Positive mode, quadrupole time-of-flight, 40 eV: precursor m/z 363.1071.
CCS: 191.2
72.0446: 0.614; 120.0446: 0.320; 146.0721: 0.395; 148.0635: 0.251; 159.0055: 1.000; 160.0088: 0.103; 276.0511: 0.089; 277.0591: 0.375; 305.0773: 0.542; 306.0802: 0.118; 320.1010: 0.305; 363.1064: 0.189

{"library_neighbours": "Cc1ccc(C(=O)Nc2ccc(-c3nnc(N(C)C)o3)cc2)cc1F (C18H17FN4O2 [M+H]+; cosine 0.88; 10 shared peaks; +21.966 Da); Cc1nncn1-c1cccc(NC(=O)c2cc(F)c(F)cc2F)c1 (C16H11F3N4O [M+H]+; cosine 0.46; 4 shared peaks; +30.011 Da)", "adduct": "[M+H]+", "formula": "C17H13F3N4O2", "fragments": "159.0055 C7H2F3O+; 120.0446 C7H6NO+", "smiles": "CN(C)c1nnc(-c2ccc(NC(=O)c3cc(F)c(F)c(F)c3)cc2)o1", "name": "N-{4-[5-(dimethylamino)-1,3,4-oxadiazol-2-yl]phenyl}-3,4,5-trifluorobenzamide"}
